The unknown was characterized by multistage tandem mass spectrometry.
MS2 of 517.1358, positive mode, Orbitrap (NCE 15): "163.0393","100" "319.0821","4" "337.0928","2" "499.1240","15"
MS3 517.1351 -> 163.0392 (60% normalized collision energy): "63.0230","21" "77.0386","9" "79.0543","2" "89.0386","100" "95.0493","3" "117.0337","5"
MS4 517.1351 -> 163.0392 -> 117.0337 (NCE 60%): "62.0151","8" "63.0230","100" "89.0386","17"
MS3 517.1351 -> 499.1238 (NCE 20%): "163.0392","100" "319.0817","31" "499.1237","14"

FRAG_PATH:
C25H25O12+ -(C16H18O9)-> C9H7O3+ -(CH2O2)-> C8H5O+
C25H25O12+ -(H2O)-> C25H23O11+
Ion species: [M+H]+. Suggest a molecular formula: C25H24O12. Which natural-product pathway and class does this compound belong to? Shikimates and Phenylpropanoids / Phenylpropanoids (C6-C3) / Cinnamic acids and derivatives. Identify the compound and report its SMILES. O=C(C=Cc1ccc(O)c(O)c1)OC1CC(O)(C(=O)O)CC(OC(=O)C=Cc2ccc(O)c(O)c2)C1O. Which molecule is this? Dicaffeoylquinic acid. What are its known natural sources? Ipomoea batatas, Solidago canadensis, Pyrus communis and others.
